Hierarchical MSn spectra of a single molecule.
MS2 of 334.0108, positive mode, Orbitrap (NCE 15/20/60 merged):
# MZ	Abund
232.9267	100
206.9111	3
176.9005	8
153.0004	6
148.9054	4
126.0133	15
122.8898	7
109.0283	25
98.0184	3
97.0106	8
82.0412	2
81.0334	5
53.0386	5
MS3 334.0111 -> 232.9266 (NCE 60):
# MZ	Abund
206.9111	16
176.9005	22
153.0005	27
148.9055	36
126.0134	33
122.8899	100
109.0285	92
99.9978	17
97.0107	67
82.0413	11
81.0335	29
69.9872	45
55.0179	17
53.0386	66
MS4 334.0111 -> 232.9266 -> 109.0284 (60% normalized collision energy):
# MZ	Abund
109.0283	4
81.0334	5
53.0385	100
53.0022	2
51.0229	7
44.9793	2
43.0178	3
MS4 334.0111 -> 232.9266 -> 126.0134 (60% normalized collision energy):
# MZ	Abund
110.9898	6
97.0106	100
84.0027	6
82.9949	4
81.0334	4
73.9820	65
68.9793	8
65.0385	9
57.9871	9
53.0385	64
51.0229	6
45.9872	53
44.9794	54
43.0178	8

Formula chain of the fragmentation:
C12H17BrNO3S+ -(C5H11NO)-> C7H6BrO2S+ -(CBrO)-> C6H6OS+
Ion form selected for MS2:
[M+H]+
Composition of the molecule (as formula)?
C12H16BrNO3S
Enter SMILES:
C1CC(CNCc2sc(Br)c3c2OCCO3)CO1
